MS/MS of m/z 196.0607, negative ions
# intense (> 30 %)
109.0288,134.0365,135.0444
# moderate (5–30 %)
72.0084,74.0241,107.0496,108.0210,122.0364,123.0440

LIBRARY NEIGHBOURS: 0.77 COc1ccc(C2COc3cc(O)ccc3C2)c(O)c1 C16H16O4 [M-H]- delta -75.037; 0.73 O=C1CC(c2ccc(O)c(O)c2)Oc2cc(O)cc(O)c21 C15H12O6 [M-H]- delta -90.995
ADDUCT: [M-H]-
NEUTRAL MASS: 197.0688
CANDIDATE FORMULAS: C10H12FNS (+2.7 ppm), C7H13F2NOS (-3.1 ppm), C9H11NO4 (-4.2 ppm)
FORMULA: C9H11NO4
CLASS: Carboxylic acids and derivatives
SMILES: c1c(CC(N)C(=O)O)ccc(O)c1O
NAME: Dl-dopa
REPORTED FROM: Mucuna pruriens, Vicia faba and others
INSTRUMENT: Orbitrap ID-X
COLLISION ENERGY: NCE 60
